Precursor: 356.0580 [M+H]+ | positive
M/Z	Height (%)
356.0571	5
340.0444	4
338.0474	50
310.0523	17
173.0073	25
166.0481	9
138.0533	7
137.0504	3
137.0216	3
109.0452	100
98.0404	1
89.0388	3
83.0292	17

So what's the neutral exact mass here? 355.0501
Empirical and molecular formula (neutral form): C13H13F4NO4S
Parent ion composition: C13H14F4NO4S+
Assign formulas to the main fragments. 338.0474 C13H12F4NO3S+; 310.0523 C12H12F4NO2S+; 166.0481 C6H7F3NO+; 138.0533 C5H7F3N+; 137.0216 C5H4F3O+; 109.0452 C7H6F+
Which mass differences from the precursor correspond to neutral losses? H2O (water) to 338.0474, CH2O2 (formic acid (or H2O + CO)) to 310.0523
Informative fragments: 109.0452 = fluorobenzyl
Name: (3S,4S)-1-(3-fluoro-5-methylbenzenesulfonyl)-4-(trifluoromethyl)pyrrolidine-3-carboxylic acid
Best-matching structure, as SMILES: N1(S(=O)(=O)c2cc(C)cc(F)c2)CC(C(=O)O)C(C(F)(F)F)C1
Instrument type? Bruker timsTOF Pro 2
Energy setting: 20/40/60 eV combined
CCS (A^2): 167.1
